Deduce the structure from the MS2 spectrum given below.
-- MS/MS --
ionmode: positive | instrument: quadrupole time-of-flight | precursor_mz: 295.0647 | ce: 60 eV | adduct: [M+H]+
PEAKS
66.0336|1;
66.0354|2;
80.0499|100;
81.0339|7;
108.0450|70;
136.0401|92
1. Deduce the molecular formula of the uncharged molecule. C14H12ClFN2O2
2. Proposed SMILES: Cc1ccc(C(=O)N(C)c2ccc(F)c(Cl)c2)c(=O)[nH]1
